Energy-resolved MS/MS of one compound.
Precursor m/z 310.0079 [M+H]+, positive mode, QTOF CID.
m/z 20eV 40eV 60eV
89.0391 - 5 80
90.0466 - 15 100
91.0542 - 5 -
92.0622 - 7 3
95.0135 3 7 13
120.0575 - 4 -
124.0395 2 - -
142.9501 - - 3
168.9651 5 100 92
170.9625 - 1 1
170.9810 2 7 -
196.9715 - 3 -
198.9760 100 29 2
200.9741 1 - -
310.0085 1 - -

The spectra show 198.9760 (C8H8BrO+) as the strongest signal at low energy, with 90.0466 (C7H6+) taking its place at high energy.
1. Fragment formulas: 198.9760 C8H8BrO+; 168.9651 C7H6Br+; 95.0135 C5H3O2+; 90.0466 C7H6+; 89.0391 C7H5+
2. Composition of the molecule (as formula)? C13H12BrNO3
3. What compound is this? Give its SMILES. COc1ccc(Br)cc1CNC(=O)c1ccco1
4. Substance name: N-[(5-bromo-2-methoxyphenyl)methyl]furan-2-carboxamide
